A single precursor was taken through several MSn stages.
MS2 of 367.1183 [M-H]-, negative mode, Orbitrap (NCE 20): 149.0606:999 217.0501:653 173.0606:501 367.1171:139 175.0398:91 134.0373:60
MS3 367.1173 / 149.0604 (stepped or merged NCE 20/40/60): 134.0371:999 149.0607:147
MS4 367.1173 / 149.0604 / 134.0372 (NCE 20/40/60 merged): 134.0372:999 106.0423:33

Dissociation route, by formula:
C21H19O6-, minus C12H10O4 gives C9H9O2-, minus CH3 gives C8H6O2-
Formula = C21H20O6
Class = Phenylpropanoids and polyketides > Diarylheptanoids > Linear diarylheptanoids
Np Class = Shikimates and Phenylpropanoids; Diarylheptanoids; Linear diarylheptanoids
Smiles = Oc1ccc(C=CC(=O)CC(=O)C=Cc2ccc(O)c(OC)c2)cc1OC
Name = curcumin
Reported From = Curcuma longa, Curcuma xanthorrhiza, Zingiber zerumbet and 12 more
